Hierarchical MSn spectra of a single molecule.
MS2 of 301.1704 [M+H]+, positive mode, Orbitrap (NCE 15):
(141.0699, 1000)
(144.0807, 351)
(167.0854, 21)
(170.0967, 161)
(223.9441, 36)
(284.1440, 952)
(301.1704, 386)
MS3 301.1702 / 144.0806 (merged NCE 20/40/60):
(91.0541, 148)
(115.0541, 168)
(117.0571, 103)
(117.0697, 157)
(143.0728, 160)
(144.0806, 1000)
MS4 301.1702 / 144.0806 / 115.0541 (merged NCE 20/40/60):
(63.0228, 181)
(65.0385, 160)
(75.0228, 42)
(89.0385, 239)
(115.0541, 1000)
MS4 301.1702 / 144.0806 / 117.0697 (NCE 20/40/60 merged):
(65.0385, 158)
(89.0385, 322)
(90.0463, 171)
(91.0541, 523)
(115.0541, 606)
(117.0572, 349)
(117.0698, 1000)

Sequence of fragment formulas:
C21H21N2+, minus C11H11N gives C10H10N+, minus CH3N gives C9H7+
C21H21N2+, minus C11H11N gives C10H10N+, minus CHN gives C9H9+
FORMULA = C21H20N2
CLASS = Naphthalenes
SMILES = c1ccc2c(CNCCc3c[nH]c4ccccc34)cccc2c1
